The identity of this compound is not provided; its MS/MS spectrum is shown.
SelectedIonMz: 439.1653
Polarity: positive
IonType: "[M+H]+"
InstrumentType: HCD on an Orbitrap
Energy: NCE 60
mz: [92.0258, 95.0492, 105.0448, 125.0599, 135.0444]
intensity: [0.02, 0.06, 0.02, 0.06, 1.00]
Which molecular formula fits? C27H22N2O4. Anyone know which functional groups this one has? amide; imide; methoxy; benzene ring. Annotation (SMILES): COc1ccc(C(=O)NN2C(=O)C3C4c5ccccc5C(C)(c5ccccc54)C3C2=O)cc1.
